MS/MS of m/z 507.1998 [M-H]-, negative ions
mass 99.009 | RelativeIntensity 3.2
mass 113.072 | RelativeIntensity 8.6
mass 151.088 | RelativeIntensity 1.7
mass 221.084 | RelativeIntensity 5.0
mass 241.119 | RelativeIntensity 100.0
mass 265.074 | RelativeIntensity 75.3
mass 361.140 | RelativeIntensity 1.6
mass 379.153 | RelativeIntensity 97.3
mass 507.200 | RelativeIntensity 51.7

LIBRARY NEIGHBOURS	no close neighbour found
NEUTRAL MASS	508.2089
FORMULA	C24H33ClN4O6
CLASS	Amino acids, peptides, and analogues
NAME	Belnacasan
SMILES	CCOC1OC(=O)CC1NC(=O)C1CCCN1C(=O)C(NC(=O)c1ccc(N)c(Cl)c1)C(C)(C)C
INSTRUMENT	Orbitrap ID-X
COLLISION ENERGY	NCE 20
